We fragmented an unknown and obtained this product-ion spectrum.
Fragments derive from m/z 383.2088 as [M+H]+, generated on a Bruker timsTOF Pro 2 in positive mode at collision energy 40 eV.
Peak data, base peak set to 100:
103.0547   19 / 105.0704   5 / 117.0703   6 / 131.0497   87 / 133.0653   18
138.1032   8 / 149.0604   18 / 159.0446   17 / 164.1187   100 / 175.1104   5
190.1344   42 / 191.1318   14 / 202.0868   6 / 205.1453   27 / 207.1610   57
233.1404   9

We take [M+H]+, so the intact neutral weighs 383.2088 - 1.0073 = 382.2015 Da.
At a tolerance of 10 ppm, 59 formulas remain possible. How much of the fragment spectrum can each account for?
C18H27FN4O4 -0.3 ppm, 100%
C14H26N10OS +0.9 ppm, 100%
C21H26N4O3 +2.7 ppm, 100%
C16H27ClN8O +4.9 ppm, 100%
C15H27N8O2P +5.4 ppm, 100%
Coverage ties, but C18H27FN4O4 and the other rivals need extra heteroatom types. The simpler C21H26N4O3 is right (+2.7 ppm; RDBE 11).
Fragment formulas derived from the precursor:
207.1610 C11H19N4+, loss of C10H8O3
205.1453 C11H17N4+, loss of C10H10O3
190.1344 C11H16N3+, loss of C10H11NO3
164.1187 C9H14N3+, loss of C12H13NO3
159.0446 C10H7O2+, loss of C11H20N4O
149.0604 C9H9O2+, loss of C12H18N4O
133.0653 C9H9O+, loss of C12H18N4O2
131.0497 C9H7O+, loss of C12H20N4O2
103.0547 C8H7+, loss of C13H20N4O3
Matched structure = 2-(3-oxo-3-{4-[4-(propan-2-yl)pyrimidin-2-yl]piperazin-1-yl}propyl)benzoic acid, C21H26N4O3, CC(C)c1ccnc(N2CCN(C(=O)CCc3ccccc3C(=O)O)CC2)n1
